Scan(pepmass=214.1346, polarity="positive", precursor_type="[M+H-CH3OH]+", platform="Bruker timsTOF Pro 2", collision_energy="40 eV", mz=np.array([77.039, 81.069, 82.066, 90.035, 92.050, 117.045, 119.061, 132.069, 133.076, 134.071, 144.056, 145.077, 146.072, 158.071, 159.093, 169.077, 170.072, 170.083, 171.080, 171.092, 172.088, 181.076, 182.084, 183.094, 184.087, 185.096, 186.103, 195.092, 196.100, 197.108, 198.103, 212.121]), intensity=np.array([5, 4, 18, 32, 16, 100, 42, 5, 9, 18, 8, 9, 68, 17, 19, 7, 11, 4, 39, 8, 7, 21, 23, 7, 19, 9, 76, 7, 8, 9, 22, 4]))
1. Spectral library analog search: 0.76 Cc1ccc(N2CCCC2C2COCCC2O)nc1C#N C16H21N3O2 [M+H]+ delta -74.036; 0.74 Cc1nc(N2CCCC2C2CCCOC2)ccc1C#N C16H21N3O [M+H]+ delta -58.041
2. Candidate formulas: C14H19N3O (+3.0 ppm), C12H24NO2P (-3.8 ppm), C9H19F4N3 (+8.3 ppm), C7H16FN9 (+9.3 ppm); 6 CHNOPSFCl formulas within 10 ppm
3. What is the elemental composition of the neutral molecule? C14H19N3O
4. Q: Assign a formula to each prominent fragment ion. 198.103 C12H12N3+; 186.103 C11H12N3+; 182.084 C12H10N2+; 171.080 C10H9N3+; 146.072 C8H8N3+; 119.061 C7H7N2+; 117.045 C7H5N2+; 90.035 C6H4N+
5. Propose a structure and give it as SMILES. COC1(C)CCCN(c2nc(C)ccc2C#N)C1
